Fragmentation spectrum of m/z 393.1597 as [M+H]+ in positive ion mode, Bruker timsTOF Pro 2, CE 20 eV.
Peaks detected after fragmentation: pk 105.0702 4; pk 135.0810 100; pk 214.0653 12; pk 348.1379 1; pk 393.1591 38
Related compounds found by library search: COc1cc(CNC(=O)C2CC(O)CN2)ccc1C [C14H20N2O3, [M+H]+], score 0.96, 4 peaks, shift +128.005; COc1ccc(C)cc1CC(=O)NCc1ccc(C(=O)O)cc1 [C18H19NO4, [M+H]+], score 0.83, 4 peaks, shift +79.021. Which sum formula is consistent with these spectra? C18H24N4O4S. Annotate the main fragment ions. 135.0810 C9H11O+, 105.0702 C8H9+. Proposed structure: c12c(cnn1C)C(C(=O)NCc1cc(C)ccc1OC)N(S(C)(=O)=O)CC2.
